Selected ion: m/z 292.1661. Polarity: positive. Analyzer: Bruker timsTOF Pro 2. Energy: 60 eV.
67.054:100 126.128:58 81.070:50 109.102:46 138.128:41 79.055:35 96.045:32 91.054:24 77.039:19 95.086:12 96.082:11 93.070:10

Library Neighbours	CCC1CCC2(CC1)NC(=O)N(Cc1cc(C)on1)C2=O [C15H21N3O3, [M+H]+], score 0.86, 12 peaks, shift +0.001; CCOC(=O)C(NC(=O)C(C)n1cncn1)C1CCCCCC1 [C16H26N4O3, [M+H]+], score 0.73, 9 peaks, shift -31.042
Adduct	[M+H]+
Formula	C15H21N3O3
Smiles	Cc1cc(CN2C(=O)NC3(CCCCCCC3)C2=O)no1
Name	3-[(5-methyl-1,2-oxazol-3-yl)methyl]-1,3-diazaspiro[4.7]dodecane-2,4-dione
